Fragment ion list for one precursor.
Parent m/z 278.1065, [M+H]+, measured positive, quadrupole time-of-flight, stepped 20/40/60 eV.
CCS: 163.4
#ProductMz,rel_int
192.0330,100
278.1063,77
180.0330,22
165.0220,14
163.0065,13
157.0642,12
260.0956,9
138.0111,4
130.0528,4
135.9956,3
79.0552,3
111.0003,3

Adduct [M+H]+ -> M = 278.1065 - 1.0073 = 277.0992 Da
Taking C14H16ClN3O from the 25 candidates at 10 ppm (+3.7 ppm error, RDBE 8).
Consistent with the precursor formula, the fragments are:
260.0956 C14H15ClN3+, loss of water (H2O)
192.0330 C9H7ClN3+, loss of C5H10O
180.0330 C8H7ClN3+, loss of C6H10O
165.0220 C8H6ClN2+, loss of C6H11NO
163.0065 C8H4ClN2+, loss of C6H13NO
130.0528 C8H6N2+, loss of C6H11ClNO
79.0552 C6H7+, loss of C8H10ClN3O
Substructure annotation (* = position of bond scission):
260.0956 *CC1(CCNc2ncnc3cc(Cl)ccc23)CC1
192.0330 *CNc1ncnc2cc(Cl)ccc12
180.0330 *Nc1ncnc2cc(Cl)ccc12
165.0220 *c1ncnc2cc(Cl)ccc12
ID: OCC1(CCNc2ncnc3cc(Cl)ccc23)CC1  FORMULA: C14H16ClN3O
